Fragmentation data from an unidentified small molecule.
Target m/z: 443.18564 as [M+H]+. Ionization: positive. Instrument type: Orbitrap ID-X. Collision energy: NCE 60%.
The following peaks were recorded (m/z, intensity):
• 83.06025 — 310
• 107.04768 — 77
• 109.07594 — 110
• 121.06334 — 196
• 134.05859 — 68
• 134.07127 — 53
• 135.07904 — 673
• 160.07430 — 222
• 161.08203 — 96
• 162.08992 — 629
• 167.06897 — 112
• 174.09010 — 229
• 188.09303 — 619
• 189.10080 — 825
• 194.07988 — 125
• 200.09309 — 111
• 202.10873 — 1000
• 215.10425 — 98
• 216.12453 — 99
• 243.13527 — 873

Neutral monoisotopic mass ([M+H]+): 443.18564 - 1.0073 = 442.1784 Da
Mass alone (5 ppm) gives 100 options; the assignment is C21H26N6O3S, error -0.8 ppm, RDBE 12.
Subformula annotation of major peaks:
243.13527 C12H15N6+, loss of C9H12O3S
202.10873 C10H12N5+, loss of C11H15NO3S
189.10080 C9H11N5+, loss of C12H16NO3S
188.09303 C9H10N5+, loss of C12H17NO3S
162.08992 C8H10N4+, loss of C13H17N2O3S
160.07430 C8H8N4+, loss of C13H19N2O3S
135.07904 C7H9N3+, loss of C14H18N3O3S
121.06334 C6H7N3+, loss of C15H20N3O3S
83.06025 C4H7N2+, loss of C17H20N4O3S
Suggested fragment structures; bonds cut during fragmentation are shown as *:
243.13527 *N1CCN(c2cc(-n3ccnc3C)ncn2)CC1
162.08992 *c1cc(N2CCN(*)CC2)ncn1
160.07430 *c1cc(-n2ccnc2C)ncn1
83.06025 *n1ccnc1C
Match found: C21H26N6O3S / COc1cc(S(=O)(=O)N2CCN(c3cc(-n4ccnc4C)ncn3)CC2)c(C)cc1C
